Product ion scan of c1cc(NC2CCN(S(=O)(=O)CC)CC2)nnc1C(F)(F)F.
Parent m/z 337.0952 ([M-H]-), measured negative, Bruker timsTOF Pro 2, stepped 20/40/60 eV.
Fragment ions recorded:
{"mass": [93.002, 161.034, 162.029, 188.044, 245.103, 337.095], "rel": [3, 4, 11, 6, 100, 98]}
CCS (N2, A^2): 174.6
